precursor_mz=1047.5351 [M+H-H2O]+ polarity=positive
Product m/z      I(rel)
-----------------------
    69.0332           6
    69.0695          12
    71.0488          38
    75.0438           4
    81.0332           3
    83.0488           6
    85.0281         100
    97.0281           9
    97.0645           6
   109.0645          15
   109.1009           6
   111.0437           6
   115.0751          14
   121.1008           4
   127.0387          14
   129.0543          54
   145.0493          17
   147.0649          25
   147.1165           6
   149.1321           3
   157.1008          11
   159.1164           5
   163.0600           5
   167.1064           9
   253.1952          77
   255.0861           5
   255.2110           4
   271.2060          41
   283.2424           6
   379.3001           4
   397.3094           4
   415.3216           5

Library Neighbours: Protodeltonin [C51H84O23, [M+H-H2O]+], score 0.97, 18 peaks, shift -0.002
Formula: C51H84O23
Rdbe: 10
Smiles: CC(CCC1(O)OC2CC3C4CC=C5CC(OC6OC(CO)C(O)C(OC7OC(CO)C(O)C(O)C7O)C6OC6OC(C)C(O)C(O)C6O)CCC5(C)C4CCC3(C)C2C1C)COC1OC(CO)C(O)C(O)C1O
Name: Protogracillin
Main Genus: Dioscorea
Instrument: Orbitrap ID-X
Collision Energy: 30% (normalized)
